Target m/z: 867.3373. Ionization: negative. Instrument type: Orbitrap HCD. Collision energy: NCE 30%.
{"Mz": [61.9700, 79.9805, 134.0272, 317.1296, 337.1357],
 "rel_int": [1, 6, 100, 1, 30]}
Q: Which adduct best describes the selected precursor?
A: [M-H]-
Q: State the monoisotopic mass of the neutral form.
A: 868.3453
Q: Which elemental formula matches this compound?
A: C40H52F4N6O9S
Q: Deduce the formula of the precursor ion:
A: C40H51F4N6O9S-
Q: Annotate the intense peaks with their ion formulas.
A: 79.9805 H2NO2S-
Q: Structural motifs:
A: amide, lactam, methoxy, sulfonamide, carbamate, benzene ring, pyrrolidine
Q: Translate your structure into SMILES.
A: CCC1C2CN(C(=O)C(C(C)(C)C)NC(=O)OC3CC3CCCCC(F)(F)c3nc4ccc(OC)cc4nc3O2)C1C(=O)NC1(C(=O)NS(=O)(=O)C2(C)CC2)CC1C(F)F
Q: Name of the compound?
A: Voxilaprevir
